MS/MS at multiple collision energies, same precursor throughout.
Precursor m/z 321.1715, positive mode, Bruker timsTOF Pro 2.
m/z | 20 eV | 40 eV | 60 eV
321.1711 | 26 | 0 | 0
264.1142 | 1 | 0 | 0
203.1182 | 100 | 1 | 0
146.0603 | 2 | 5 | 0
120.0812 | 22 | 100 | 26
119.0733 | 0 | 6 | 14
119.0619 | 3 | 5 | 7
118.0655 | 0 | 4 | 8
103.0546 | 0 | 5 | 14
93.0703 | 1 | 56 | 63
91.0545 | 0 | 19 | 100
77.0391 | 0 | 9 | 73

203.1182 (C12H15N2O+) dominates at low energy and 91.0545 (C7H7+) at high energy.
Adduct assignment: [M+H]+. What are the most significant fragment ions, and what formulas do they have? 203.1182 C12H15N2O+; 120.0812 C8H10N+; 119.0733 C8H9N+; 103.0546 C8H7+; 93.0703 C7H9+; 91.0545 C7H7+; 77.0391 C6H5+. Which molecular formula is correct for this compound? C19H20N4O. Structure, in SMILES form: C=CCNC(=O)NCc1ccc(Cn2cnc3ccccc32)cc1. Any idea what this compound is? 1-({4-[(1H-1,3-benzodiazol-1-yl)methyl]phenyl}methyl)-3-(prop-2-en-1-yl)urea.
